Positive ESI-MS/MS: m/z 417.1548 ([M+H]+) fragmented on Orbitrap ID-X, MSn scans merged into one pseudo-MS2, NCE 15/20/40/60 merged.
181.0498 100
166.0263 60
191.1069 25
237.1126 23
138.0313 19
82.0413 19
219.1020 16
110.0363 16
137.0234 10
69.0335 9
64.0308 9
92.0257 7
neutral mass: 416.1471
formula: C22H24O8
precursor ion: C22H25O8+
class: Organoheterocyclic compounds / Azaphilones
smiles: C1OC(C=CC)=CC2=C1C(=O)C(C)(O)C(OC(=O)c1c(O)cc(OC)c(O)c1C)C2
